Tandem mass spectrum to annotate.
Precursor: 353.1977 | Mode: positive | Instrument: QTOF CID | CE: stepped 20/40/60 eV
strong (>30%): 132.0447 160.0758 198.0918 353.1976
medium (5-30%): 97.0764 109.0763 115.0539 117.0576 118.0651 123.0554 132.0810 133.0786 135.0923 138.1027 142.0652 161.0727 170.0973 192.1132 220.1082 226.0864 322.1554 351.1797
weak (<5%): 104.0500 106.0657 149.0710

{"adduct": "[M+H]+", "formula": "C20H24N4O2", "groups": "amide; lactam; benzene ring; pyrazole", "smiles": "Cc1c(C2C(C(=O)N3CCCc4ccccc43)CC(=O)N2C)cnn1C"}
